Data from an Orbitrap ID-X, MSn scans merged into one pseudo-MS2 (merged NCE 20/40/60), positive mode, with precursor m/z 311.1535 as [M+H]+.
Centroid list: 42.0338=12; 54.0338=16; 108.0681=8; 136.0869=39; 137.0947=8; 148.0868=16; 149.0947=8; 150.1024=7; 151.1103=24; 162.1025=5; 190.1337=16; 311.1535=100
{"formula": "C14H22N4O2S", "smiles": "Cc1cc(N2CCCC(NS(=O)(=O)C3CC3)C2)nc(C)n1"}
